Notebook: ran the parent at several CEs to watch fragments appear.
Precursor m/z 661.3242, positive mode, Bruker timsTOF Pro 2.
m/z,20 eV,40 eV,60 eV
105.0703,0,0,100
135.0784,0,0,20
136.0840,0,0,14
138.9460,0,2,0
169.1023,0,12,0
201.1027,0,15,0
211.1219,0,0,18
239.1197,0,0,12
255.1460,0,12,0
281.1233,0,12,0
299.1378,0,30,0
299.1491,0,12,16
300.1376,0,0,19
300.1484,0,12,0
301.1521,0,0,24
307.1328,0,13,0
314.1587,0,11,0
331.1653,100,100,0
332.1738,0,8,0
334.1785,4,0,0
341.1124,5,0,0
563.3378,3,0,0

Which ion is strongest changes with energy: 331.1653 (C18H23N2O4+) at the low end, 105.0703 (C8H9+) at the high end.
Precursor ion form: [2M+H]+
Which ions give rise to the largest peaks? 331.1653 C18H23N2O4+, 299.1378 C17H19N2O3+, 239.1197 C15H15N2O+, 211.1219 C14H15N2+, 201.1027 C12H13N2O+, 105.0703 C8H9+
So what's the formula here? C18H22N2O4
Output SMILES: COCc1cccc(Cn2cc(C3OCCCC3C(=O)O)cn2)c1
